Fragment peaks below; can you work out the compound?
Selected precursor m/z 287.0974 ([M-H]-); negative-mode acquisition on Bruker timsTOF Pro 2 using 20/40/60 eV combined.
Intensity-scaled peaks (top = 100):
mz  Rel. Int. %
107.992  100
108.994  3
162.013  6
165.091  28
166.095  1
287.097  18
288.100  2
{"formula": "C14H16N4OS", "smiles": "N#Cc1csc(CNc2nnc(CC3CCCC3)o2)c1", "name": "5-({[5-(cyclopentylmethyl)-1,3,4-oxadiazol-2-yl]amino}methyl)thiophene-3-carbonitrile"}
